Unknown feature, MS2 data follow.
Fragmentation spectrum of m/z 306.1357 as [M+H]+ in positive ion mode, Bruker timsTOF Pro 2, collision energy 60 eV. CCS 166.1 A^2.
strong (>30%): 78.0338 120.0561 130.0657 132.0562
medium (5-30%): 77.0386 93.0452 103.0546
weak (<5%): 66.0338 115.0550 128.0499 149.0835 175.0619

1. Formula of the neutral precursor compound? C17H15N5O
2. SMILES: O=C(Cc1c[nH]c2ccccc12)NCc1nnc2ccccn12
3. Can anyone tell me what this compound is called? 2-(1H-indol-3-yl)-N-({[1,2,4]triazolo[4,3-a]pyridin-3-yl}methyl)acetamide
